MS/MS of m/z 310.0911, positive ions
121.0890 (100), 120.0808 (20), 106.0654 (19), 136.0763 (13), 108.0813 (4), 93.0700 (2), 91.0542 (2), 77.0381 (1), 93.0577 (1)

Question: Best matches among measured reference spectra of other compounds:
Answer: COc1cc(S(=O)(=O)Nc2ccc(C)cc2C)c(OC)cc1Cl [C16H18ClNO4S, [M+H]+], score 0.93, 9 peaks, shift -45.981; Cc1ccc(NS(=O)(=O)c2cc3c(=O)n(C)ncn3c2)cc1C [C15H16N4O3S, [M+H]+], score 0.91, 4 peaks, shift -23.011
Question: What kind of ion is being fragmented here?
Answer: [M+H]+
Question: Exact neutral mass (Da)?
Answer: 309.0835
Question: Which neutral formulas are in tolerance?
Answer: C15H16FNO3S (+1.1 ppm), C13H18F3NS2 (+1.8 ppm), C12H17F2NO4S (-2.6 ppm), C9H12N9O2P (-4.3 ppm), C10H19N3O4S2 (+6.9 ppm); 48 CHNOPSFCl formulas within 10 ppm
Question: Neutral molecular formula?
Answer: C15H16FNO3S
Question: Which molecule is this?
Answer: N-(3,5-dimethylphenyl)-5-fluoro-2-methoxybenzene-1-sulfonamide
Question: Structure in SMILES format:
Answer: COc1ccc(F)cc1S(=O)(=O)Nc1cc(C)cc(C)c1
Question: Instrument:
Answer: Bruker timsTOF Pro 2
Question: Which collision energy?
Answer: 40 eV
Question: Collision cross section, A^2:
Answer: 164.5
